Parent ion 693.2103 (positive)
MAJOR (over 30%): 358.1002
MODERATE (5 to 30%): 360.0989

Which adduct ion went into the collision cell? [2M+Na]+. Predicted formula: C16H18FN3O2S. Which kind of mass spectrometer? Bruker timsTOF Pro 2. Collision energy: 20 eV. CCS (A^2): 265.9.
